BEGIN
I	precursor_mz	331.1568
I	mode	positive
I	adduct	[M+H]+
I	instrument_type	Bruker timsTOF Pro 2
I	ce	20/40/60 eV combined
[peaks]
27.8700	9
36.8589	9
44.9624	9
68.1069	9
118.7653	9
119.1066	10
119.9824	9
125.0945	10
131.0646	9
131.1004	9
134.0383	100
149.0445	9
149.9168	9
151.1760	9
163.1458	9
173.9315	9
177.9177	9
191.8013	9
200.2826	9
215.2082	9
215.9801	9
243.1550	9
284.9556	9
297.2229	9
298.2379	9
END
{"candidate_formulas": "C9H21ClF2N8O (+0.1 ppm), C8H21F2N8O2P (+0.6 ppm), C17H19FN4O2 (+1.0 ppm), C20H18N4O (+4.4 ppm); 49 CHNOPSFCl formulas within 10 ppm", "formula": "C17H19FN4O2", "rdbe": "10", "smiles": "CN1CCOC2CN(C(=O)c3cncn3-c3ccc(F)cc3)CC21"}
